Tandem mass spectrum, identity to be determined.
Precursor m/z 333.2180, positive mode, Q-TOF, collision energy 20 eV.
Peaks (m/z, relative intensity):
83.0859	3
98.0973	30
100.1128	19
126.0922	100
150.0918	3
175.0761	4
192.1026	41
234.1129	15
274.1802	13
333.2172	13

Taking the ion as [M+H]+, the neutral mass is 333.2180 - 1.0073 = 332.2107 Da.
Candidates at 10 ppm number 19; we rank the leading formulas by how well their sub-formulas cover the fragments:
C12H28N8OS +0.1 ppm, 100%
C19H28N2O3 +2.2 ppm, 100%
C14H29ClN6O +4.8 ppm, 99%
Tie-break: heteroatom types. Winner C19H28N2O3 (+2.2 ppm, RDBE 7); runner-up C12H28N8OS needs more element kinds.
Peak-by-peak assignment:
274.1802 C17H24NO2+, loss of C2H5NO
234.1129 C13H16NO3+, loss of C6H13N
192.1026 C11H14NO2+, loss of C8H15NO
175.0761 C11H11O2+, loss of C8H18N2O
150.0918 C9H12NO+, loss of C10H17NO2
126.0922 C7H12NO+, loss of C12H17NO2
100.1128 C6H14N+, loss of C13H15NO3
98.0973 C6H12N+, loss of C13H17NO3
Pieces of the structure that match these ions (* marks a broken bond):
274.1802 *C(CC(=O)N1CCC(C)CC1)c1ccccc1OCC
234.1129 *C(=O)CC(NC(C)=O)c1ccccc1OCC
192.1026 *C(NC(C)=O)c1ccccc1OCC
175.0761 *C(=O)CC(*)c1ccccc1OCC
Structure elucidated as CCOc1ccccc1C(CC(=O)N1CCC(C)CC1)NC(C)=O; its formula is C19H28N2O3.
